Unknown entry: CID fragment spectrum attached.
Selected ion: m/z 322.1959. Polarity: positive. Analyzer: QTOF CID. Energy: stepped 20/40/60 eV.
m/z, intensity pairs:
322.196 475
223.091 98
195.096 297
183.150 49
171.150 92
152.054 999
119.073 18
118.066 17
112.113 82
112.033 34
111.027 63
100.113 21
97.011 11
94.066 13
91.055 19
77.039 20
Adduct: [M+H]+
Neutral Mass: 321.1875
Precursor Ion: C17H28N3OS+
Fragments: 223.091 C11H15N2OS+, 195.096 C10H15N2S+, 183.150 C10H19N2O+, 171.150 C9H19N2O+, 152.054 C8H10NS+, 112.113 C7H14N+
Formula: C17H27N3OS
Rdbe: 6
Groups: amide; tertiary amine; piperidine; thiazole
Smiles: CC1CCCN(C(=O)CN(C)Cc2nc3c(s2)CCCC3)C1
